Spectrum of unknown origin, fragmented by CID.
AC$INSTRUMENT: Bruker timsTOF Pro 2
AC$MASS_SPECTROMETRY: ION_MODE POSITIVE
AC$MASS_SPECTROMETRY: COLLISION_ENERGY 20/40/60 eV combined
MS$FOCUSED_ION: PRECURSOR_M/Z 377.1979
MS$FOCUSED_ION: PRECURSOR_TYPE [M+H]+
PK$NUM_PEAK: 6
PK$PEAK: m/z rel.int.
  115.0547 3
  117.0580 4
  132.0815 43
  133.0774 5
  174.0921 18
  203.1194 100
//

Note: [M+H]+ assumed; M = 377.1979 - 1.0073 = 376.1906 Da.
Taking C22H24N4O2 from the 70 candidates at 10 ppm (+1.9 ppm error, RDBE 13).
How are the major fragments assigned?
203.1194 C12H15N2O+, loss of C10H10N2O
174.0921 C11H12NO+, loss of C11H13N3O
133.0774 C8H9N2+, loss of C14H16N2O2
132.0815 C9H10N+, loss of C13H15N3O2
117.0580 C8H7N+, loss of C14H18N3O2
Substructures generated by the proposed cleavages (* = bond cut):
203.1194 *CN1CCc2c(cccc2NC(C)=O)C1
174.0921 *CCc1c(C*)cccc1NC(C)=O
132.0815 *c1cccc2c1CCN(*)C2
Assigned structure CCc1ccc(-c2noc(CN3CCc4c(cccc4NC(C)=O)C3)n2)cc1; molecular formula C22H24N4O2.
